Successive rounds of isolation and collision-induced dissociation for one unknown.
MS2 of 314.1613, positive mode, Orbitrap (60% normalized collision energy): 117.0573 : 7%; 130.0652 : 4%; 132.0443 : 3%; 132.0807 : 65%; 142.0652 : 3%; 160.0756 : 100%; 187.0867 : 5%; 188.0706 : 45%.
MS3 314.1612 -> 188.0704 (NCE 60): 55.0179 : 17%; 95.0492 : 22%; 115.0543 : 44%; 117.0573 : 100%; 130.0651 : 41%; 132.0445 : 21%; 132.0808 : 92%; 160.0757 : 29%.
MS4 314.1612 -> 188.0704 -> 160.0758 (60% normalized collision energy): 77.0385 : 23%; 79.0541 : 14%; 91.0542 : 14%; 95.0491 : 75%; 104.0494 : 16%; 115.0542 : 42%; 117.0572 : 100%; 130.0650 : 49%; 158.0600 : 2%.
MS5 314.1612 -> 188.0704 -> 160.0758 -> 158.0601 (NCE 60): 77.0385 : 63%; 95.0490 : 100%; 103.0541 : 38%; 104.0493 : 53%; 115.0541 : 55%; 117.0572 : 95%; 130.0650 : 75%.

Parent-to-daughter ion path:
C16H20N5O2+ -(C5H10N4)-> C11H10NO2+ -(CO)-> C10H10NO+ -(H2)-> C10H8NO+
Give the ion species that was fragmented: [M+H]+. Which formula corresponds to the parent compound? C16H19N5O2. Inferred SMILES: O=C(NC(C)c1nncn1C)c1ccccc1N1CCCC1=O. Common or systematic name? N-[1-(4-methyl-4H-1,2,4-triazol-3-yl)ethyl]-2-(2-oxopyrrolidin-1-yl)benzamide.
